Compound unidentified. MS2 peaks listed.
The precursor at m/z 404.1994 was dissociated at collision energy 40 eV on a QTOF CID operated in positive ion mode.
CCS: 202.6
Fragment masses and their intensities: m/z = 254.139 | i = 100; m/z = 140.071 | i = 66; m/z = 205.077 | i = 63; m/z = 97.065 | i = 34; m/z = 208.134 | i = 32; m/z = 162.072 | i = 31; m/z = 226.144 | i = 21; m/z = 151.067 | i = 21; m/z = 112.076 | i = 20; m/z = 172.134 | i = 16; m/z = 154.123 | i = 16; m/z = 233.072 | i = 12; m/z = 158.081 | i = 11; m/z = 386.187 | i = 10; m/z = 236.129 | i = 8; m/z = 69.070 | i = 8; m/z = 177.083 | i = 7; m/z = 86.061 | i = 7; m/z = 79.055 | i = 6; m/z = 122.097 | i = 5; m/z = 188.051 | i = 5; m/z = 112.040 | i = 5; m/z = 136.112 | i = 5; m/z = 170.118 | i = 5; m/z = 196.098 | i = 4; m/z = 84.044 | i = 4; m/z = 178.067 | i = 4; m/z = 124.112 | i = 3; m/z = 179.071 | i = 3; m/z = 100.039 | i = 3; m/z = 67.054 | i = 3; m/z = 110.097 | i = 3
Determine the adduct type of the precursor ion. [M+H]+. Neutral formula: C21H26FN3O4. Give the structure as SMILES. Cc1cc(-c2noc(CCC(=O)N3CC(C)OC4(CCOCC4)C3)n2)ccc1F.
